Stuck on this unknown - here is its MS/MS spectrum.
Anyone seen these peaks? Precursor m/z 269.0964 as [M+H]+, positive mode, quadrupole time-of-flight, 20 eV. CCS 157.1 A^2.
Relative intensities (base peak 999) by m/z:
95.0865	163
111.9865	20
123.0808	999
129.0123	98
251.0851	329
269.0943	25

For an [M+H]+ ion, the uncharged species has mass 269.0964 - 1.0073 = 268.0891 Da.
At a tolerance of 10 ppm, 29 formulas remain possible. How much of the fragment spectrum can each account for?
C9H17FN2O4S -0.7 ppm, 100%
C20H12O +1.2 ppm, 93%
C12H13F5O +1.7 ppm, 93%
C12H16N2O3S +3.6 ppm, 100%
C10H18FO5P +5.7 ppm, 99%
Parsimony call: C12H16N2O3S (+3.6 ppm, RDBE 6) beats C9H17FN2O4S, which covers the fragments equally but needs more heteroatom kinds.
Reading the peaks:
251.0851 C12H15N2O2S+, loss of water (H2O)
129.0123 C4H5N2OS+, loss of C8H12O2
123.0808 C8H11O+, loss of C4H6N2O2S
95.0865 C7H11+, loss of C5H6N2O3S
Substructures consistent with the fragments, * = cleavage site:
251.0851 *C(=O)C1CCCCCC1NC(=O)c1cscn1
129.0123 *NC(=O)c1cscn1
123.0808 *C(=O)C1CCCCCC1*
95.0865 *C1CCCCCC1*
So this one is 2-(1,3-thiazole-4-amido)cycloheptane-1-carboxylic acid, C12H16N2O3S, with SMILES O=C(NC1CCCCCC1C(=O)O)c1cscn1.
Note: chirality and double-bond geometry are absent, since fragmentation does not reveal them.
